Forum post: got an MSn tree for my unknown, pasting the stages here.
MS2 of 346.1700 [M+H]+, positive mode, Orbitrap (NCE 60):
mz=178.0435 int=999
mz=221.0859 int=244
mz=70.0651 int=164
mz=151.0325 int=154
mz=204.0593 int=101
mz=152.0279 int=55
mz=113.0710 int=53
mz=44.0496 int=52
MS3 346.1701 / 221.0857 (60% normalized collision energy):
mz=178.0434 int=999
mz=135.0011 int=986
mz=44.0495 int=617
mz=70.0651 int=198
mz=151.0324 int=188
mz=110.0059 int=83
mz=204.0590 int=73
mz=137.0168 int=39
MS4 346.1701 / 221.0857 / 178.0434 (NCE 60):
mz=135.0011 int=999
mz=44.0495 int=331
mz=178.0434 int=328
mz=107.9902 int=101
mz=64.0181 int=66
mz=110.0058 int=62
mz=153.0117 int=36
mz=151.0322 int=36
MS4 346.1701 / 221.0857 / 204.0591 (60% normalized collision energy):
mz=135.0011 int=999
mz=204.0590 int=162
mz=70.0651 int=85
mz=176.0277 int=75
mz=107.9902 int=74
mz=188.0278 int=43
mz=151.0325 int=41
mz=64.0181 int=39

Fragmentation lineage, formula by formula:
C17H24N5OS+, minus C7H11NO gives C10H13N4S+, minus C2H5N gives C8H8N3S+
C17H24N5OS+, minus C7H11NO gives C10H13N4S+, minus H3N gives C10H10N3S+
{"formula": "C17H23N5OS", "smiles": "O=C(NC1CCCCC1)N1CCN(c2ncnc3sccc23)CC1"}
